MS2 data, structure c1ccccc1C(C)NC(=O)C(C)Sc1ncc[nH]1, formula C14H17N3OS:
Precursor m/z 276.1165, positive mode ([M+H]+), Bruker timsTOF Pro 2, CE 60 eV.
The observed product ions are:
Major, >30%:
77.038 [C6H5+],79.054 [C6H7+],103.054 [C8H7+],105.070 [C8H9+]
Moderate, 5-30%:
68.049 [C4H6N+],69.045 [C3H5N2+],93.045,99.001 [C3H3N2S+],100.009 [C3H4N2S+],101.017 [C3H5N2S+],127.033 [C5H7N2S+]
Minor, <5%:
71.990 [C2H2NS+],74.006 [C2H4NS+],100.022 [C4H6NS+]
